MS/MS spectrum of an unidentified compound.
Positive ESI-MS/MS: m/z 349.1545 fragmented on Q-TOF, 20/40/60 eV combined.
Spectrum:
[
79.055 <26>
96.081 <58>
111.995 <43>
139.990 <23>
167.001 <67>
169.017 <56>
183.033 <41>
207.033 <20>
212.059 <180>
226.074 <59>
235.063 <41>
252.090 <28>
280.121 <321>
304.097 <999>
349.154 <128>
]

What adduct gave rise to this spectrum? [M+H]+. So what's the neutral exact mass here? 348.1465. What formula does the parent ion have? C16H22ClN6O+. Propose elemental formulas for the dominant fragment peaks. 304.097 C14H15ClN5O+; 280.121 C14H19ClN3O+; 212.059 C9H11ClN3O+. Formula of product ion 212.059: C9H11ClN3O+. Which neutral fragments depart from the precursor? C2H7N (dimethylamine or ethylamine) to 304.097. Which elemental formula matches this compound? C16H21ClN6O. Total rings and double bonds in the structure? 9. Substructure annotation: amide, aniline nitrogen, pyridine, piperidine, aryl chloride. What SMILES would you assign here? CN(C)C(=O)c1cnc(N2CCC(Cn3cncn3)CC2)c(Cl)c1. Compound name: 5-chloro-N,N-dimethyl-6-{4-[(1H-1,2,4-triazol-1-yl)methyl]piperidin-1-yl}pyridine-3-carboxamide.
